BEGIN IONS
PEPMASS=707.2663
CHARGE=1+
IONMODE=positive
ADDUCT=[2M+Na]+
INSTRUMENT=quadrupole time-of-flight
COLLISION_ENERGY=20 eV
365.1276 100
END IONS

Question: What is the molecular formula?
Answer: C19H19FN2O3
Question: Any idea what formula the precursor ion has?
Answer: C38H38F2N4NaO6+
Question: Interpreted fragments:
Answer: 365.1276 C19H19FN2NaO3+
Question: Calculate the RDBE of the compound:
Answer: 11
